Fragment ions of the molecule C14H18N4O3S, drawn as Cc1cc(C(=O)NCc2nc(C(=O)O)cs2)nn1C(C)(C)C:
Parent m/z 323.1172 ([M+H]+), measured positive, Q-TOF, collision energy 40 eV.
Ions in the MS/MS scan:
98.0063 = 3 "C4H4NS+", 109.0398 = 100 "C5H5N2O+"
111.9853 = 2 "C4H2NOS+", 138.0656 = 3 "C6H8N3O+"
141.0117 = 6 "C5H5N2OS+", 141.9971 = 15 "C5H4NO2S+"
221.0499 = 7 "C9H9N4OS+", 231.0348 = 6 "C10H7N4OS+"
249.0447 = 9 "C10H9N4O2S+"
